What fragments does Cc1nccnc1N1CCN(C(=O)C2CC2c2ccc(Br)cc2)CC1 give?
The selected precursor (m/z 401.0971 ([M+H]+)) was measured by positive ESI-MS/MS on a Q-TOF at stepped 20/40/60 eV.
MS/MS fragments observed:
- +++ (>30%): 401.0975 / 179.1297 / 144.0575
- ++ (5-30%): 136.0875 / 116.0625 / 115.0547
- + (<5%): 222.9760 / 177.1143
Collision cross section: 184.9
